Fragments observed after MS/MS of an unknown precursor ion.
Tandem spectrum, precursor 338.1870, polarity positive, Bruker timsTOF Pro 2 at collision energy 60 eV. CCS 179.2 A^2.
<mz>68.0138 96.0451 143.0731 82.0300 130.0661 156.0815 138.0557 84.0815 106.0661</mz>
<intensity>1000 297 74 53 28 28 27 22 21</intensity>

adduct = [M+H]+
formula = C20H23N3O2
groups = amide, benzene ring, indole, piperidine
smiles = CCc1noc(C)c1C(=O)N1CCC(c2cc3ccccc3[nH]2)CC1
name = 2-[1-(3-ethyl-5-methyl-1,2-oxazole-4-carbonyl)piperidin-4-yl]-1H-indole
